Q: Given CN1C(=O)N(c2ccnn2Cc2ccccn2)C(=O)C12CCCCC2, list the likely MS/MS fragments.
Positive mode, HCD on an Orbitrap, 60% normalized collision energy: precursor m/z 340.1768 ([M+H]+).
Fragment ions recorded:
strong (>30%): 110.060 [C6H8NO+] 201.077 [C10H9N4O+]
medium (5-30%): 65.038 [C5H5+] 81.070 [C6H9+] 92.049 [C6H6N+] 112.112 [C7H14N+] 131.060 158.071 [C9H8N3+]
weak (<5%): 93.057 [C6H7N+] 109.065 [C7H9O+] 140.107 [C8H14NO+]
